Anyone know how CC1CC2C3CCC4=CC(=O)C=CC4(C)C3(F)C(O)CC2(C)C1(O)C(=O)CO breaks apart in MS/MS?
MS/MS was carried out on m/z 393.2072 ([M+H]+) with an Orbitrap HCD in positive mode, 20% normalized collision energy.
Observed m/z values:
mass/charge:
135.0800,147.0800,153.0906,171.0801,173.0957,185.0957,211.1114,215.1064,237.1272,277.1588,279.1743,291.1744,309.1848,319.1694,337.1799,355.1902
relative abundance:
245,752,360,383,320,256,233,245,417,295,1000,324,239,385,300,522
